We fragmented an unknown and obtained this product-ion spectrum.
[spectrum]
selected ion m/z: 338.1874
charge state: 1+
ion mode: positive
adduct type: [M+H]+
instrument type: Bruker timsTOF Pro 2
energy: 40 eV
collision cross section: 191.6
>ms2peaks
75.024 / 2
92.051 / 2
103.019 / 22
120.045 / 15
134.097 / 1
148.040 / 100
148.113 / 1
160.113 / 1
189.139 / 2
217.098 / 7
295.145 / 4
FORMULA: C20H23N3O2
SMILES: Cc1cccc(N2CCN(C(=O)c3ccc(C(N)=O)cc3)CC2)c1C
